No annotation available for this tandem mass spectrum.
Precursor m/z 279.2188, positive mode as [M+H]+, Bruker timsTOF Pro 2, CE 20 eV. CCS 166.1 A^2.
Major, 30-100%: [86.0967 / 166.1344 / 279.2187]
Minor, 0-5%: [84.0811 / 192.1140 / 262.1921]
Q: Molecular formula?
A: C15H26N4O
Q: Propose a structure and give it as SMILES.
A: CCC(C)C(N)C(=O)N1CCC(c2ccnn2C)CC1
